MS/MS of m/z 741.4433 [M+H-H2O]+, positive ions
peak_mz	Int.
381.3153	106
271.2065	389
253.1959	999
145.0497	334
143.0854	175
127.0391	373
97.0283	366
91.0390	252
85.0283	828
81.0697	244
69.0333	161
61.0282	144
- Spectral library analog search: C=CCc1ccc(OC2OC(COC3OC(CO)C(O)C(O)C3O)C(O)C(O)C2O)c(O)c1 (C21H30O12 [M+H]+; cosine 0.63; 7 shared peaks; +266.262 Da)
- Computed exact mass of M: 758.4453
- Determine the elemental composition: C39H66O14
- So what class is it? Steroids and steroid derivatives
- Compound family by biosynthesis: Terpenoids > Steroids > Furostane steroids
- What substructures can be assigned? alcohol, glycoside, steroid-type tetracycle
- Inferred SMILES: CC(C)CCC1(O)OC2C(O)C3C4CCC5CC(OC6OC(CO)C(O)C(O)C6OC6OC(CO)C(O)C(O)C6O)CCC5(C)C4CCC3(C)C2C1C
- Exam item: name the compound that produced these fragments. Anemarrhenasaponin I
- Predominant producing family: Asparagaceae
- Instrument: Orbitrap ID-X
- Which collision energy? NCE 20/30/60 merged
